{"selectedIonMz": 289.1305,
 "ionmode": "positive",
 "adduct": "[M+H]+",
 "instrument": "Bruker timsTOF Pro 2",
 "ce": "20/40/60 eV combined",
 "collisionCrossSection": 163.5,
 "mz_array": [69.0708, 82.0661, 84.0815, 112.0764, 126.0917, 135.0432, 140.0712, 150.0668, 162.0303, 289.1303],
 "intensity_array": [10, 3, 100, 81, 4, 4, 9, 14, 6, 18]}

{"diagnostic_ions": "84.0815 = tetrahydropyridinium (piperidine type)", "formula": "C14H16N4O3", "smiles": "COc1ncccc1-c1noc(C2(C)CCCNC2=O)n1"}
